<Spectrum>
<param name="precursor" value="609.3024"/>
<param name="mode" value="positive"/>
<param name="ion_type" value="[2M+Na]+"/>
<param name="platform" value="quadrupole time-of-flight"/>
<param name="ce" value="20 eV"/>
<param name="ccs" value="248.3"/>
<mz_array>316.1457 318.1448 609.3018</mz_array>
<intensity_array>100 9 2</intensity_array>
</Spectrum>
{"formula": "C15H23N3OS", "fragments": "316.1457 C15H23N3NaOS+"}
